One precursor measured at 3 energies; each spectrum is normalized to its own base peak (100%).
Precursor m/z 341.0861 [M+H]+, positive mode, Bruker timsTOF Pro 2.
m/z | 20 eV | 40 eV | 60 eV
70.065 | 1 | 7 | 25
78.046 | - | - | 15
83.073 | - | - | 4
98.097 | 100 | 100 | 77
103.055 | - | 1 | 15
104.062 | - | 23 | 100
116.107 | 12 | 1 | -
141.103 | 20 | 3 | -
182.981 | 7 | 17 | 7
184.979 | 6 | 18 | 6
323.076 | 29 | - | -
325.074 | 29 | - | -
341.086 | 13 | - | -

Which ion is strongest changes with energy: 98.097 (C6H12N+) at the low end, 104.062 (C8H8+) at the high end.
- Major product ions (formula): 323.076 C15H20BrN2O+; 182.981 C8H8Br+; 141.103 C7H13N2O+; 116.107 C6H14NO+; 104.062 C8H8+; 103.055 C8H7+; 98.097 C6H12N+; 78.046 C6H6+
- Deduce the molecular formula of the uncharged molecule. C15H21BrN2O2
- Please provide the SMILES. CC(NC(=O)N1CCCC(C)(O)C1)c1ccc(Br)cc1
